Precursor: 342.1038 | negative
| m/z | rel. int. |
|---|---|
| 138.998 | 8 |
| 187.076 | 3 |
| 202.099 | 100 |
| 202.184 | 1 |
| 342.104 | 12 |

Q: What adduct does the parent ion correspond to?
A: [M-H]-
Q: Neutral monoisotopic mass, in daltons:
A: 343.1103
Q: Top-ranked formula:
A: C16H17N5O2S
Q: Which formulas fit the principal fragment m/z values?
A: 202.099 C11H12N3O-; 138.998 C5H3N2OS-
Q: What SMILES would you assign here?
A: COc1cccc(-c2cc(NC(=O)NCc3nccs3)n(C)n2)c1
Q: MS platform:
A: Bruker timsTOF Pro 2
Q: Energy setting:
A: 20 eV
Q: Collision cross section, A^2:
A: 189.9
